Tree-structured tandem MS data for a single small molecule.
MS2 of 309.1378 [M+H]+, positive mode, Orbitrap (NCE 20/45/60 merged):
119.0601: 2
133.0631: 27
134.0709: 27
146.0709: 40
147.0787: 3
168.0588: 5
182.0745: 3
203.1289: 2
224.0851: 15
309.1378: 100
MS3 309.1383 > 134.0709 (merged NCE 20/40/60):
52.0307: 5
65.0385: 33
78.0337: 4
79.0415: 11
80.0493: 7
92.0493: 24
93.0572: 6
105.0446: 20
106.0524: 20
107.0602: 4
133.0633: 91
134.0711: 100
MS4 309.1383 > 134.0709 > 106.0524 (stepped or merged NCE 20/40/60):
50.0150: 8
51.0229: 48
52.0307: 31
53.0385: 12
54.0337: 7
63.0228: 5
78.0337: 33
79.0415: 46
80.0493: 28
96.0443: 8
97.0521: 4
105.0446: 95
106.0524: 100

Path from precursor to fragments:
C14H21N4O2S+ -(C7H13NO2S)-> C7H8N3+ -(CH2N)-> C6H6N2+
Based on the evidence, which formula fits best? C14H20N4O2S. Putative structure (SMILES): c1ccc2[nH]c(N3CCN(S(=O)(=O)CCC)CC3)nc2c1.
